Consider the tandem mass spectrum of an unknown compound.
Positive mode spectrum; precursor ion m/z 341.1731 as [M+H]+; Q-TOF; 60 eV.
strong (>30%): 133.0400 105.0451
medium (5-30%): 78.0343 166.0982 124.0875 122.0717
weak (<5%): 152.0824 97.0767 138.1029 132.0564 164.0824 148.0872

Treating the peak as [M+H]+ leaves a neutral of 341.1731 - 1.0073 = 340.1658 Da.
Tolerance 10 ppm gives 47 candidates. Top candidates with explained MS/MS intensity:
C14H21FN6O3 -0.3 ppm, 100%
C15H25N4O3P -1.8 ppm, 100%
C17H20N6O2 +3.1 ppm, 100%
C12H21ClN10 +5.6 ppm, 100%
C16H24N2O6 +7.0 ppm, 100%
Tie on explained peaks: C17H20N6O2 vs C12H21ClN10. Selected C17H20N6O2 at +3.1 ppm, RDBE 11.
The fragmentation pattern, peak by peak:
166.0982 C8H12N3O+, loss of C9H9N3O
152.0824 C7H10N3O+, loss of C10H11N3O
133.0400 C7H5N2O+, loss of C10H16N4O
124.0875 C6H10N3+, loss of C11H11N3O2
122.0717 C6H8N3+, loss of C11H13N3O2
105.0451 C6H5N2+, loss of C11H16N4O2
78.0343 C5H4N+, loss of C12H17N5O2
The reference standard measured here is 5-{2-[2-(dimethylamino)pyrimidin-4-yl]morpholine-4-carbonyl}-1-methyl-1H-pyrrole-3-carbonitrile, C17H20N6O2, CN(C)c1nccc(C2CN(C(=O)c3cc(C#N)cn3C)CCO2)n1.
